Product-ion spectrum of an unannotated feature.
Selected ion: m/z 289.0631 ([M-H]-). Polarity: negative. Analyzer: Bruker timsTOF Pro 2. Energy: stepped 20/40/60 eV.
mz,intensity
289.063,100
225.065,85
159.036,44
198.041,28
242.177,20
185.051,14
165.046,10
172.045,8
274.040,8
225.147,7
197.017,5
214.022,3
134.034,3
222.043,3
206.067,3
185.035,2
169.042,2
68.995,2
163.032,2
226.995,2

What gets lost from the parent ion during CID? CH3 (a methyl radical) to 274.040
Deduce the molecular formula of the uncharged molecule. C12H13F3N2OS
Structure, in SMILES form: CS(=O)CCCNc1cc(C#N)ccc1C(F)(F)F
